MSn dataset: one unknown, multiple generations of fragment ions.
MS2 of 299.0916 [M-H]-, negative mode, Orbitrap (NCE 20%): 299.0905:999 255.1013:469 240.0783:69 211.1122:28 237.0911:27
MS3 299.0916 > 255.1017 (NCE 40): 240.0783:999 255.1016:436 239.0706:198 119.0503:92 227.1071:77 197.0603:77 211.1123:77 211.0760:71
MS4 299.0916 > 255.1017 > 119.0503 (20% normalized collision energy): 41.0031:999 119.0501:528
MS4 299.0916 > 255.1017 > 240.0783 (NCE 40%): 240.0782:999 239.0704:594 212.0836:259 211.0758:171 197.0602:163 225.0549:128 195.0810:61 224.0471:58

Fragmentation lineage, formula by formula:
C17H15O5- -(CO2)-> C16H15O3- -(C8H8O2)-> C8H7O-
C17H15O5- -(CO2)-> C16H15O3- -(CH3)-> C15H12O3-
1. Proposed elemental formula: C17H16O5
2. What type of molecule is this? Phenylpropanoids and polyketides > Depsides and depsidones
3. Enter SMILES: Cc1cc(O)c(C)c2c1Oc1c(C)c(O)cc(C)c1C(=O)O2
4. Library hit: 3,9-dihydroxy-1,4,7,10-tetramethylbenzo[b][1,4]benzodioxepin-6-one
